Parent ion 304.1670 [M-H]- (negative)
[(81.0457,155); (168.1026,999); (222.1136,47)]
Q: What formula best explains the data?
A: C16H23N3O3
Q: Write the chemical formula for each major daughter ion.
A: 222.1136 C12H16NO3-; 168.1026 C9H14NO2-; 81.0457 C4H5N2-
Q: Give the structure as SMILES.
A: Cc1cnn(CCC(=O)N2C(C(=O)O)CC3CCCCC32)c1
Q: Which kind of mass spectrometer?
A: Bruker timsTOF Pro 2
Q: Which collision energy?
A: 40 eV
Q: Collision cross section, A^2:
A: 252.8
